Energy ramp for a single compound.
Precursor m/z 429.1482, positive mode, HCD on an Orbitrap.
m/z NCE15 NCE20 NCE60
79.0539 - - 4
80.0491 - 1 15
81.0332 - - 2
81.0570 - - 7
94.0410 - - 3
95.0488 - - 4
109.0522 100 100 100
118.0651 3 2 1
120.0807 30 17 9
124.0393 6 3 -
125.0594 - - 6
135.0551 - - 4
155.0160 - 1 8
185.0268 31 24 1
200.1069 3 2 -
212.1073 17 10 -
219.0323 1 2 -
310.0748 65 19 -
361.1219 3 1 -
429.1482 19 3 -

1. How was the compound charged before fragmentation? [M+H]+
2. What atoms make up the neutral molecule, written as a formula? C22H24N2O5S
3. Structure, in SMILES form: COc1ccc(OC)c(S(=O)(=O)NCC(c2ccco2)N2CCc3ccccc32)c1
